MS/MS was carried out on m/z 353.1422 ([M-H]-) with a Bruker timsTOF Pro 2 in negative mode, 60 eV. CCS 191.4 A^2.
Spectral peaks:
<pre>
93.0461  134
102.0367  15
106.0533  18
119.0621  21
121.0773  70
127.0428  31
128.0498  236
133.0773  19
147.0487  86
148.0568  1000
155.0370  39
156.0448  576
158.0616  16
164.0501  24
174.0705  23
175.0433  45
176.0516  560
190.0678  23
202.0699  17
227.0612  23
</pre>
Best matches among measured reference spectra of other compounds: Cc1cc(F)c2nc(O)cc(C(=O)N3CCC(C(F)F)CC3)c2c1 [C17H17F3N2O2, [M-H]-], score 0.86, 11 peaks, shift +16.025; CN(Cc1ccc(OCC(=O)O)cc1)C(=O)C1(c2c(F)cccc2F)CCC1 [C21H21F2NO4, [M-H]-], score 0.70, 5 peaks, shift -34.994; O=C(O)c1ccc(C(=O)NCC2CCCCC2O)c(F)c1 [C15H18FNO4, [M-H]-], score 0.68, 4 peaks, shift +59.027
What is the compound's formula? C19H19FN4O2
Main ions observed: 176.0516 C10H7FNO-; 156.0448 C10H6NO-; 148.0568 C9H7FN-; 147.0487 C9H6FN-; 128.0498 C9H6N-; 121.0773 C7H9N2-; 93.0461 C5H5N2-
SMILES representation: Cc1cc(F)c2nc(O)cc(C(=O)N3CCC(c4ccn[nH]4)CC3)c2c1
